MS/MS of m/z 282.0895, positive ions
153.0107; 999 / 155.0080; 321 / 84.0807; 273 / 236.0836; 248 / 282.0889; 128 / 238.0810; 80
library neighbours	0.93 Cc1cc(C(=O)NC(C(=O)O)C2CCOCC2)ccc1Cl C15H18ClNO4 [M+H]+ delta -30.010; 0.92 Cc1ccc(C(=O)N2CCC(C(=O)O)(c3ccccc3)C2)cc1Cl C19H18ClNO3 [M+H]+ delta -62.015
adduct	[M+H]+
formula	C14H16ClNO3
fragments	236.0836 C13H15ClNO+; 153.0107 C8H6ClO+; 84.0807 C5H10N+
neutral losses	CH2O2 (formic acid (or H2O + CO)) to 236.0836
rdbe	7
smiles	Cc1ccc(C(=O)N2CCCC2(C)C(=O)O)cc1Cl
name	1-(3-chloro-4-methylbenzoyl)-2-methylpyrrolidine-2-carboxylic acid
instrument	Bruker timsTOF Pro 2
collision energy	20 eV
ccs	162.7
